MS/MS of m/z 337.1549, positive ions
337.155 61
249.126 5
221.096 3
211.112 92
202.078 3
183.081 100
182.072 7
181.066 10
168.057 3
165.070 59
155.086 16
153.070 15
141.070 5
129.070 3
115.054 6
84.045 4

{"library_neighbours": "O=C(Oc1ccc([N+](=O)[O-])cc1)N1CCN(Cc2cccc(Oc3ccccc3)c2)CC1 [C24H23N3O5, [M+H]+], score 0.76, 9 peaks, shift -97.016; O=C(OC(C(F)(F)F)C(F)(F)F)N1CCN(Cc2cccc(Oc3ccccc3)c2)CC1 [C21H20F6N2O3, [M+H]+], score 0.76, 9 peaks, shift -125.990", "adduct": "[M+H]+", "candidate_formulas": "C20H20N2O3 (+0.7 ppm), C10H18F2N8O3 (+1.9 ppm), C12H24N4O5S (+2.6 ppm), C14H21N6O2P (+3.8 ppm); 53 CHNOPSFCl formulas within 10 ppm", "formula": "C20H20N2O3", "precursor_ion": "C20H21N2O3+", "fragments": "211.112 C15H15O+, 183.081 C13H11O+, 165.070 C13H9+, 155.086 C12H11+, 153.070 C12H9+", "smiles": "N(C(=O)c1ocnc1C)C(c1ccccc1)c1ccc(OCC)cc1", "instrument": "Bruker timsTOF Pro 2", "collision_energy": "20/40/60 eV combined", "ccs": "198.4"}
